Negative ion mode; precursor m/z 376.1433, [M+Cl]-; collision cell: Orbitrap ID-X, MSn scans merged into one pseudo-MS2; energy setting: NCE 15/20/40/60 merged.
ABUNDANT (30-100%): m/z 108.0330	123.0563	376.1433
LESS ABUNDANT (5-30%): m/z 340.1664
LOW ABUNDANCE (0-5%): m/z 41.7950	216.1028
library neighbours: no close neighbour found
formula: C19H23N3O3
neutral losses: ClH (hydrogen chloride) to 340.1664
rdbe: 10
smiles: COc1ccc(NC(=O)NC(CC2CCOC2)c2ccccc2)cn1
